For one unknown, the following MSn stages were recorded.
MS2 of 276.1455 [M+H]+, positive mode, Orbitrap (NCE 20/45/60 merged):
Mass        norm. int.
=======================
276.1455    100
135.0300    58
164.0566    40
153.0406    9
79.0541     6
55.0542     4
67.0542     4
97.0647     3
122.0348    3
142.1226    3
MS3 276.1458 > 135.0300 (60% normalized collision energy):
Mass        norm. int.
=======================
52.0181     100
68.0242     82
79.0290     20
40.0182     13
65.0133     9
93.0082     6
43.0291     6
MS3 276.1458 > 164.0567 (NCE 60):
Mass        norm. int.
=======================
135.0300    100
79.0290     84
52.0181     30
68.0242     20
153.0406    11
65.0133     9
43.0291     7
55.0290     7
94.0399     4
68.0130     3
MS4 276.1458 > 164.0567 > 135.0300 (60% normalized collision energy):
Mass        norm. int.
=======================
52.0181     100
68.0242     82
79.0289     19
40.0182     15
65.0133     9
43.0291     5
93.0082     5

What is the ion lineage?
C13H18N5O2+ -(C8H15NO)-> C5H3N4O+
C13H18N5O2+ -(C7H12O)-> C6H6N5O+ -(CH3N)-> C5H3N4O+
FORMULA: C13H17N5O2
SMILES: O=c1[nH]c(N2CCC3(CCCOC3)C2)nc2[nH]ncc12
